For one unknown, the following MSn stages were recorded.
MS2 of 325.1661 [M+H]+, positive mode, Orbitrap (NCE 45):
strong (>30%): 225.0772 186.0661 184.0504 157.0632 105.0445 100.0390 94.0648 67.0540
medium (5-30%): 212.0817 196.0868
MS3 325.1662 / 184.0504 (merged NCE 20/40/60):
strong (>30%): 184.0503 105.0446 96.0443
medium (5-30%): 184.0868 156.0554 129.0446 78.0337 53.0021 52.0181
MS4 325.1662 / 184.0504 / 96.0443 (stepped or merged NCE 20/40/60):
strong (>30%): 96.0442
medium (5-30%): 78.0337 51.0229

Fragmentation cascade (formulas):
C18H21N4O2+, minus C8H15NO gives C10H6N3O+, minus C5N2 gives C5H6NO+
- What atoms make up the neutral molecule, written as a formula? C18H20N4O2
- Molecular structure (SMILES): O=C(c1cnc(-c2ccccn2)nc1)N(CC1CCOC1)C1CC1
